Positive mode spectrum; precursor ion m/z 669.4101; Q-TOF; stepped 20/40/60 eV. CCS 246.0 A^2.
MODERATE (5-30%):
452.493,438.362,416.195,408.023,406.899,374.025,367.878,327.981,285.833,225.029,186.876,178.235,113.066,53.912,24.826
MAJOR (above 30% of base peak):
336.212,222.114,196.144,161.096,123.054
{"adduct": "[2M+H]+", "formula": "C17H26N4O3", "fragments": "222.114 C12H16NO3+; 196.144 C10H18N3O+; 161.096 C11H13O+; 123.054 C6H7N2O+", "groups": "amide; piperidine; pyrazole", "name": "(2R,3R)-2-{[1-(1,3-dimethyl-1H-pyrazole-5-carbonyl)piperidin-4-yl]methyl}oxolane-3-carboxamide", "smiles": "Cc1cc(C(=O)N2CCC(CC3OCCC3C(N)=O)CC2)n(C)n1"}
